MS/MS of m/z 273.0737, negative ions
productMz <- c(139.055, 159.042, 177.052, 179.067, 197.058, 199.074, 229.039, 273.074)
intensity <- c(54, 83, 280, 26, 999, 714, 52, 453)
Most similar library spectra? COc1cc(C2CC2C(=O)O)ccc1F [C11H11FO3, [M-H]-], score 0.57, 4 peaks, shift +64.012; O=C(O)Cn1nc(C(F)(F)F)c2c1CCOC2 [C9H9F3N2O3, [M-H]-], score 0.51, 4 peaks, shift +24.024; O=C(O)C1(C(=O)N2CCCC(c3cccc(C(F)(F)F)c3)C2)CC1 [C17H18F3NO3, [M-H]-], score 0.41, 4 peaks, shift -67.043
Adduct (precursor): [M-H]-
Possible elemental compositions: C10H18Cl2F2N2 (-1.9 ppm), C9H20FO4PS (+2.1 ppm), C13H13F3O3 (-2.6 ppm); 21 CHNOPSFCl formulas within 5 ppm
Best-fit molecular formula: C13H13F3O3
Output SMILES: O=C(O)C1(Cc2ccc(C(F)(F)F)cc2)CCOC1
Instrument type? Orbitrap ID-X, MSn scans merged into one pseudo-MS2
Which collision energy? stepped or merged NCE 20/30/40/60
